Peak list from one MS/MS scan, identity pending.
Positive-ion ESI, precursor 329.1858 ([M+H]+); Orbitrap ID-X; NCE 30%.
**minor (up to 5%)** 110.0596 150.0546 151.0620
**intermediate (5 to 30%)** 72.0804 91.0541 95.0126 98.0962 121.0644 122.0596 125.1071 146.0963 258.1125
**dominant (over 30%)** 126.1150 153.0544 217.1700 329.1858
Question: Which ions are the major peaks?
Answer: 217.1700 C14H21N2+, 153.0544 C8H9O3+, 146.0963 C10H12N+, 126.1150 C7H14N2+, 122.0596 C7H8NO+, 98.0962 C6H12N+, 95.0126 C5H3O2+, 91.0541 C7H7+
Question: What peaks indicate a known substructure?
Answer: 91.0541 = benzyl/tropylium
Question: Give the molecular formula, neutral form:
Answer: C19H24N2O3
Question: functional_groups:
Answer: ester; tertiary amine; benzene ring; piperazine; furan
Question: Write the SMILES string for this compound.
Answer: CC(CN1CCN(Cc2ccccc2)CC1)OC(=O)c1ccco1
